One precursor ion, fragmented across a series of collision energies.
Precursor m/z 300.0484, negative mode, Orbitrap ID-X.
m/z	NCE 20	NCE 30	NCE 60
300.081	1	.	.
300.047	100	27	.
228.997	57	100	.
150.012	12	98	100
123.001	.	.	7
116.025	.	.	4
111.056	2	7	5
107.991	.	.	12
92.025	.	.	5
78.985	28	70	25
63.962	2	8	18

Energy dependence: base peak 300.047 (C11H14N3O3S2-) at low CE -> 150.012 (C6H4N3S-) at high CE.
1. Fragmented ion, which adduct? [M-H]-
2. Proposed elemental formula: C11H15N3O3S2
3. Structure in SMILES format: Cc1sc(-c2nnc(C(C)C)o2)cc1NS(C)(=O)=O
4. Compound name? N-{2-METHYL-5-[5-(PROPAN-2-YL)-1,3,4-OXADIAZOL-2-YL]THIOPHEN-3-YL}METHANESULFONAMIDE
